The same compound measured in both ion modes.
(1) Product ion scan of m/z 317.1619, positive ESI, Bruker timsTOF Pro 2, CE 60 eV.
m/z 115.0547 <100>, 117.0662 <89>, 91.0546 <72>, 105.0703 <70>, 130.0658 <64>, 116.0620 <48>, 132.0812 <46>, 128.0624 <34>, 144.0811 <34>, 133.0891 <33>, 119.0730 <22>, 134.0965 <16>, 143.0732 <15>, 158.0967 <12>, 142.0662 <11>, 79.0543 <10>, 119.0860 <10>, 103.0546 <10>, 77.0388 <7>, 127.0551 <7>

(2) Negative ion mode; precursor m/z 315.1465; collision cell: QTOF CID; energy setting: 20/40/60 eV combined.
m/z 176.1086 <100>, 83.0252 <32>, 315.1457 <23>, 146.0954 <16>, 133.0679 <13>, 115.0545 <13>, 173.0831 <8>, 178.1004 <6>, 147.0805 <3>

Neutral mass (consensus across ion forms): 316.1546 from 317.1619 as [M+H]+; 316.1538 from 315.1465 as [M-H]-
Which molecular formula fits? C16H20N4O3. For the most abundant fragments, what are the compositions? from the [M+H]+ precursor, 130.0658 C9H8N+, 117.0662 C4H9N2O2+, 115.0547 C9H7+, 105.0703 C8H9+, 91.0546 C7H7+. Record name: N-[(4-methyl-1,2,5-oxadiazol-3-yl)methyl]-2-(2-methylphenyl)morpholine-4-carboxamide. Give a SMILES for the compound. Cc1ccccc1C1CN(C(=O)NCc2nonc2C)CCO1.
